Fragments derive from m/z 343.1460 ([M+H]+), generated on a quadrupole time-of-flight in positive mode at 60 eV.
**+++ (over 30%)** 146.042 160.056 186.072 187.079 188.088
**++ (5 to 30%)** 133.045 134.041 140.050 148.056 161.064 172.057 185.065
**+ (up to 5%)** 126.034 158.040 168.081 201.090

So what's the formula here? C19H19FN2O3
Structure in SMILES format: O=C(O)C1CCCN(C(=O)c2cc(C3CC3)nc3ccc(F)cc23)C1
